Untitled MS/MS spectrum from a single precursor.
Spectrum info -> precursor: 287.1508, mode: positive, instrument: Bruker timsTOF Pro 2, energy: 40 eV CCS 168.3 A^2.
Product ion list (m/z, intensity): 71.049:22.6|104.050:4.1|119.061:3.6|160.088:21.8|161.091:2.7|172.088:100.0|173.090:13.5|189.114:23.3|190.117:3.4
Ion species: [M+H]+. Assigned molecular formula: C15H18N4O2. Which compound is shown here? (2S)-N-[2-(3-phenyl-1H-1,2,4-triazol-5-yl)ethyl]oxolane-2-carboxamide. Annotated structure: c1ccc(-c2n[nH]c(CCNC(=O)C3CCCO3)n2)cc1.
